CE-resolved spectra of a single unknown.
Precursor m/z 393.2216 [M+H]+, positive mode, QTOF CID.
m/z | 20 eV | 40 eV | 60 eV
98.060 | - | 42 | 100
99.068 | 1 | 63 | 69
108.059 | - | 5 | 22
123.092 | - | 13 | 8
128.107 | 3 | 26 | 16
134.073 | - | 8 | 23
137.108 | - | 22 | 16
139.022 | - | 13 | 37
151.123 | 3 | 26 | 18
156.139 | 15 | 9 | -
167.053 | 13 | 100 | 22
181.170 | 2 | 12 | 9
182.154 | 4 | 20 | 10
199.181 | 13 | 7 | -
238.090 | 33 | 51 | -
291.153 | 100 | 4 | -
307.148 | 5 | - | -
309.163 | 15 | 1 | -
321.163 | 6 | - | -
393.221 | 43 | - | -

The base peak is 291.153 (C16H23N2OS+) when the collision energy is low and 98.060 (C5H8NO+) when it is high.
Question: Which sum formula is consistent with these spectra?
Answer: C21H32N2O3S
Question: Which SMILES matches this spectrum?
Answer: COc1ccc(SC(C)C(=O)N2CCN(C(=O)C(C)(C)C)CC2(C)C)cc1
Question: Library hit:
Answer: 1-(4-{2-[(4-methoxyphenyl)sulfanyl]propanoyl}-3,3-dimethylpiperazin-1-yl)-2,2-dimethylpropan-1-one
